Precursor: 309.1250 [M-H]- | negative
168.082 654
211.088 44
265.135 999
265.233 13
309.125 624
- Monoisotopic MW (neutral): 310.1317
- Formula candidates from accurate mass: C11H18N8OS (-0.5 ppm), C18H18N2O3 (+1.7 ppm), C16H17F3N2O (+9.6 ppm); 40 CHNOPSFCl formulas within 10 ppm
- Formula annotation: C18H18N2O3
- Fragmentation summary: 265.135 C17H17N2O-; 211.088 C13H11N2O-; 168.082 C12H10N-
- Which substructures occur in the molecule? carboxylic acid, amide, benzene ring, pyridine, pyrrolidine
- Deduced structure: O=C(c1cncc(-c2ccc(C)cc2)c1)N1CCC(C(=O)O)C1
- Instrument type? Bruker timsTOF Pro 2
- Which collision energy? 20/40/60 eV combined
- CCS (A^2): 179.2
